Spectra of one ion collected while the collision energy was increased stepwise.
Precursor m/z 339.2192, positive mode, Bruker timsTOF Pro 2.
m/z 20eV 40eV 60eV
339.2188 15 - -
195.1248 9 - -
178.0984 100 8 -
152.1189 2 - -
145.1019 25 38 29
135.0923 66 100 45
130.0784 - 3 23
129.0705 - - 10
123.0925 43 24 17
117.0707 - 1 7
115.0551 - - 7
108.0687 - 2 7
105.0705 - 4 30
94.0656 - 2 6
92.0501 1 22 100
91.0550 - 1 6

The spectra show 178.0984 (C9H12N3O+) as the strongest signal at low energy, with 92.0501 (C6H6N+) taking its place at high energy.
Q: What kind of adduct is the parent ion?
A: [M+H]+
Q: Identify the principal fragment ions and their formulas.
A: 178.0984 C9H12N3O+, 145.1019 C11H13+, 135.0923 C8H11N2+, 130.0784 C10H10+, 129.0705 C10H9+, 123.0925 C7H11N2+, 105.0705 C8H9+, 92.0501 C6H6N+
Q: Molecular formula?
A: C20H26N4O
Q: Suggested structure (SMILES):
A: Cc1ccc2c(c1)C(NC(=O)NCc1cccnc1N(C)C)CCC2
Q: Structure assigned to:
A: 3-{[2-(dimethylamino)pyridin-3-yl]methyl}-1-(7-methyl-1,2,3,4-tetrahydronaphthalen-1-yl)urea
